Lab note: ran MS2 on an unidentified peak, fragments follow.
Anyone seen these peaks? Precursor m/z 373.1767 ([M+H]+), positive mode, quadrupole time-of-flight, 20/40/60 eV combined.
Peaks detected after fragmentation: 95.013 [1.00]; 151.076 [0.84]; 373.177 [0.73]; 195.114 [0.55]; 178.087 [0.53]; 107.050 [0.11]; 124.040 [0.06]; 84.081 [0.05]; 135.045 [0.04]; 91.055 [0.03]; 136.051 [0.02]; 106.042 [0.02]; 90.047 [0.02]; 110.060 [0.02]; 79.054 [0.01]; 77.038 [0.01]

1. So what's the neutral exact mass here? 372.1685
2. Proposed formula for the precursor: C20H25N2O5+
3. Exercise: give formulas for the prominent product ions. 195.114 C10H15N2O2+; 178.087 C10H12NO2+; 151.076 C9H11O2+; 135.045 C8H7O2+; 124.040 C6H6NO2+; 107.050 C7H7O+; 95.013 C5H3O2+; 84.081 C5H10N+
4. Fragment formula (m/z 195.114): C10H15N2O2+
5. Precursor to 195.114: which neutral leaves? C10H10O3
6. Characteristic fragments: 107.050 = hydroxybenzyl; 91.055 = benzyl/tropylium; 84.081 = tetrahydropyridinium (piperidine type)
7. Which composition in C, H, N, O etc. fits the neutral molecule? C20H24N2O5
8. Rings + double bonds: 10
9. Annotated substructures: amide; methoxy; benzene ring; piperidine; furan
10. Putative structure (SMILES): c1(OC)ccc(CC(=O)NC2CCN(C(=O)c3ccoc3)CC2)cc1OC
